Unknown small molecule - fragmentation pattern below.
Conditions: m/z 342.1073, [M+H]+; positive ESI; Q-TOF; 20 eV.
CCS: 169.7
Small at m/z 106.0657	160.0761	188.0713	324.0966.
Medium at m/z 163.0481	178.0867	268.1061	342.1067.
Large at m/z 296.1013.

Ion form [M+H]+; neutral M computed as 342.1073 - 1.0073 = 341.1000.
Accurate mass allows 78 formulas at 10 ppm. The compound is C15H14F3N3O3 (+3.8 ppm, 9 rings plus double bonds).
Annotated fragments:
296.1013 C14H13F3N3O+, loss of formic acid (or H2O + CO) (CH2O2)
268.1061 C13H13F3N3+, loss of C2H2O3
178.0867 C10H12NO2+, loss of C5H3F3N2O
163.0481 C6H6F3N2+, loss of C9H9NO3
160.0761 C10H10NO+, loss of C5H5F3N2O2
Which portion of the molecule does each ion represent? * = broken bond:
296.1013 *Cc1cccc(NC(=O)C(C)n2ccc(C(F)(F)F)n2)c1
163.0481 *C(C)n1ccc(C(F)(F)F)n1
160.0761 *Cc1cccc(NC(=O)C(*)C)c1
Annotated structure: 2-(3-{2-[3-(trifluoromethyl)-1H-pyrazol-1-yl]propanamido}phenyl)acetic acid (C15H14F3N3O3), CC(C(=O)Nc1cccc(CC(=O)O)c1)n1ccc(C(F)(F)F)n1
